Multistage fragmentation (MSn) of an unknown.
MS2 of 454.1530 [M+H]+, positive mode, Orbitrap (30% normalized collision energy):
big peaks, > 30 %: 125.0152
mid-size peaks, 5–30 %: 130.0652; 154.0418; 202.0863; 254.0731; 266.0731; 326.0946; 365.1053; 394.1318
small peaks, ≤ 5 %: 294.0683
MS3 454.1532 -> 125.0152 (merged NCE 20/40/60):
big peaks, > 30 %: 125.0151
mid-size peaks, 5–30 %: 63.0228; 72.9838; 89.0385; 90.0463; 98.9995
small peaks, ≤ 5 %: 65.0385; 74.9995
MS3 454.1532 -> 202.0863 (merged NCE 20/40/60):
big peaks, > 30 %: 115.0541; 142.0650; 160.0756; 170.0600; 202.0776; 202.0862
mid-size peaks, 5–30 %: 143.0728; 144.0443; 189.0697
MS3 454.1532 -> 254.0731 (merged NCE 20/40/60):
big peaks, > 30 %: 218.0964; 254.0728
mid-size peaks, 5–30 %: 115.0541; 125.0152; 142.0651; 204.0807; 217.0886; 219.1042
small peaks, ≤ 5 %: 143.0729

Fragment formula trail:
C24H25ClN3O4+ -(C17H19N3O4)-> C7H6Cl+
C24H25ClN3O4+ -(C12H13ClN2O2)-> C12H12NO2+
{"formula": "C24H24ClN3O4", "smiles": "COC(=O)C(Cc1c[nH]c2ccccc12)NC(=O)C1CC(=O)N(Cc2ccc(Cl)cc2)C1"}
